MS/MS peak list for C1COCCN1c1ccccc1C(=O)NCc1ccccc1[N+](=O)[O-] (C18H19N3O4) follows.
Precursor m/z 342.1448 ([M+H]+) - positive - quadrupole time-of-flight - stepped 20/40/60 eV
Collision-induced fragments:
intense, above 30% of base peak: 190.087 [C11H12NO2+]	342.145 [C18H20N3O4+]	144.081 [C10H10N+]
moderate, 5-30%: 160.076 [C10H10NO+]	132.081 [C9H10N+]	105.034 [C7H5O+]	117.058 [C8H7N+]	146.061 [C9H8NO+]
